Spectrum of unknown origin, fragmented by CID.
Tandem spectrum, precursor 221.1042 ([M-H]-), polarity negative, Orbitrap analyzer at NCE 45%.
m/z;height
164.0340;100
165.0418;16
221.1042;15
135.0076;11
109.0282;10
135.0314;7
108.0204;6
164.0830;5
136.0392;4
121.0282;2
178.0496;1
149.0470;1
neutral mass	222.1117
precursor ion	C10H13N4O2-
fragments	165.0418 C6H5N4O2-, 164.0340 C6H4N4O2-, 135.0076 C5HN3O2-
neutral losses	C4H8 (butene) to 165.0418
formula	C10H14N4O2
rdbe	6
class	Purines and purine derivatives
groups	imidazole, pyrimidine
name	3-Isobutyl-1-methylxanthine
smiles	c12nc[nH]c1c(=O)n(C)c(=O)n2CC(C)C
